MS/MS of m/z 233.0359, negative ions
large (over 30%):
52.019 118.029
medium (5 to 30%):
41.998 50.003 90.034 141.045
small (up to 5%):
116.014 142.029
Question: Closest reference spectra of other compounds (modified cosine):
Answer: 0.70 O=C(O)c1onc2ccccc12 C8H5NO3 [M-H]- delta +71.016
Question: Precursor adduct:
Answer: [M-H]-
Question: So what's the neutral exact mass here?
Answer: 234.0441
Question: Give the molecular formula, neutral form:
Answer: C11H7FN2O3
Question: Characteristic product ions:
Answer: 41.998 = cyanate
Question: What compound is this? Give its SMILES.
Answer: c1(F)ccccc1-n1nc(C(=O)O)ccc1=O
Question: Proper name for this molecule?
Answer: 1-(2-FLUOROPHENYL)-6-OXO-1,6-DIHYDROPYRIDAZINE-3-CARBOXYLIC ACID
Question: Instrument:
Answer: Orbitrap ID-X
Question: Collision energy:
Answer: NCE 60%
